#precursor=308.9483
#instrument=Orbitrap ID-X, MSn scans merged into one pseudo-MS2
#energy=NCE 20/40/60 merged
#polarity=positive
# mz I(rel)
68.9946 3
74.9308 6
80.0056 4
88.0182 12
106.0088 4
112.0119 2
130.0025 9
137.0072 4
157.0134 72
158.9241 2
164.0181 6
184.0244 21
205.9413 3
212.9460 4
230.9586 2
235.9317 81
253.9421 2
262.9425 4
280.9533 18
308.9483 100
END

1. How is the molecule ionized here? [M+H]+
2. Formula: C9H4BrF3N2O2
3. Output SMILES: O=C(O)c1cn2cc(Br)cc(C(F)(F)F)c2n1
